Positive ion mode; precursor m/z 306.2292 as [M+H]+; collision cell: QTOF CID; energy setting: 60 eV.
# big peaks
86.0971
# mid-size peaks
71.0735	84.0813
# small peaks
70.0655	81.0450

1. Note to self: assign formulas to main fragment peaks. 86.0971 C5H12N+; 84.0813 C5H10N+; 71.0735 C4H9N+
2. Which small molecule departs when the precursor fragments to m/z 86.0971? C11H16N4O
3. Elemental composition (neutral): C16H27N5O
4. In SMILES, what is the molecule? CN(C)C(CC)C(=O)N1CCC(N(C)Cc2ncccn2)C1
